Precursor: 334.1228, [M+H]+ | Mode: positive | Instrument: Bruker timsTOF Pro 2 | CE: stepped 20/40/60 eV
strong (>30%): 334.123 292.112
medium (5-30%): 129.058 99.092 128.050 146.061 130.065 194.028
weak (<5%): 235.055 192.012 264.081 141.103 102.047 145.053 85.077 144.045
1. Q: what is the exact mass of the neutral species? 333.1147
2. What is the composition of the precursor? C16H20N3O3S+
3. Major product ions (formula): 292.112 C14H18N3O2S+; 129.058 C9H7N+; 99.092 C5H11N2+
4. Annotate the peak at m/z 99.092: C5H11N2+
5. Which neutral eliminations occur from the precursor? C2H2O (ketene) to 292.112
6. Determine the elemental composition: C16H19N3O3S
7. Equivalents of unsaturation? 9
8. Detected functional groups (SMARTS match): amide, sulfonamide, benzene ring, pyridine
9. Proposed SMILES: C1CN(C(C)=O)CCN(S(=O)(=O)c2cccc3cnccc23)C1
